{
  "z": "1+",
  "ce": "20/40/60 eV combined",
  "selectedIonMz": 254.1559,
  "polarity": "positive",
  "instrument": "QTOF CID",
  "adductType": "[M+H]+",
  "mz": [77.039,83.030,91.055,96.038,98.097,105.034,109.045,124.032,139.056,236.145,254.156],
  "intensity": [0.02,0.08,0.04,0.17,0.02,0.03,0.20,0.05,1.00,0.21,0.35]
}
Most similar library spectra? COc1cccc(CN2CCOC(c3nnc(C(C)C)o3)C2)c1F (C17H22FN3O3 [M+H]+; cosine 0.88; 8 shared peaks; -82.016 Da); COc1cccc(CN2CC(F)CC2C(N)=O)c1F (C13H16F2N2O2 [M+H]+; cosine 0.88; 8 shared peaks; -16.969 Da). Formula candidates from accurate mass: C7H20FN7S (+0.5 ppm), C11H21F2NO3 (-1.3 ppm), C14H20FNO2 (+3.2 ppm), C17H19NO (+7.7 ppm), C7H17F2N7O (+9.3 ppm); 7 CHNOPSFCl formulas within 10 ppm. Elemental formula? C14H20FNO2. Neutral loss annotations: H2O (water) to 236.145. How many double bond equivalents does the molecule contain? 5. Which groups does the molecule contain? alcohol; methoxy; secondary amine; benzene ring; aryl fluoride. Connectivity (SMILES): c1ccc(OC)c(F)c1CNC1CCCCC1O.
